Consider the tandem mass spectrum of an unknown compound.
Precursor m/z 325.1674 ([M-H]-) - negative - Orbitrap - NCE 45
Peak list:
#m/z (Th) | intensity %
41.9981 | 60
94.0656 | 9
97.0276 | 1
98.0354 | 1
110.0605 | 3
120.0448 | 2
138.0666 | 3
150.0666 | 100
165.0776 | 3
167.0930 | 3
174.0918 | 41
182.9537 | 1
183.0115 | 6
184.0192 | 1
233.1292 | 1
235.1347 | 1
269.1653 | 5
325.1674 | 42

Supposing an [M-H]- ion, M works out to 325.1674 + 1.0073 = 326.1747 Da.
Mass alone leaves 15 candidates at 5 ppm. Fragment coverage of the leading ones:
C18H22N4O2 +1.2 ppm, 96%
C15H23FN4O3 -2.3 ppm, 96%
C13H23ClN8 +3.9 ppm, 66%
Coverage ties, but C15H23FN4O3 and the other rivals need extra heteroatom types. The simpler C18H22N4O2 is right (+1.2 ppm; RDBE 10).
Formulas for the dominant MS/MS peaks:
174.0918 C11H12NO-, loss of C7H9N3O
150.0666 C7H8N3O-, loss of C11H13NO
138.0666 C6H8N3O-, loss of C12H13NO
110.0605 C6H8NO-, loss of C12H13N3O
94.0656 C6H8N-, loss of C12H13N3O2
41.9981 CNO-, loss of C17H21N3O; cyanate
The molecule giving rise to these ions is O=C(c1ccc2c(c1)CCCC2)N1CCCCC1c1nc(=O)[nH][nH]1 (C18H22N4O2).
